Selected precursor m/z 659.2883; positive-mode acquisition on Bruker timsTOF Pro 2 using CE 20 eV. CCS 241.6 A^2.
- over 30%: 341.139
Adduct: [2M+Na]+
Formula: C16H19FN4O2
Precursor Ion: C32H38F2N8NaO4+
